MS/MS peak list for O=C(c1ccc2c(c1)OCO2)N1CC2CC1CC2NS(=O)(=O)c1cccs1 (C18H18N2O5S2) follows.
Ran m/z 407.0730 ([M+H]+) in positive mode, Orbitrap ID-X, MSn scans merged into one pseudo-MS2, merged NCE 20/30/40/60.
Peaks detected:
# BIG PEAKS (over 30%)
65.0384 [C5H5+], 149.0232 [C8H5O3+]
# MID-SIZE PEAKS (5 to 30%)
121.0282 [C7H5O2+], 407.0730 [C18H19N2O5S2+]
# SMALL PEAKS (up to 5%)
109.0281 [C6H5O2+], 139.0387
